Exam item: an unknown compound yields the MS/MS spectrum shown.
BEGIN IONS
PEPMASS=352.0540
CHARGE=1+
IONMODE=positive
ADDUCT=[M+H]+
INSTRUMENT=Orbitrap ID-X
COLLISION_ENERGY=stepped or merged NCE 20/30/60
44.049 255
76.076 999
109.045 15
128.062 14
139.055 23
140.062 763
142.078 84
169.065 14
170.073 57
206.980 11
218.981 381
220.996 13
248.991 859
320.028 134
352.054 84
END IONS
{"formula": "C16H18BrNO3", "smiles": "N(CCOC)C(=O)Cc1c(OC)ccc2cc(Br)ccc12"}
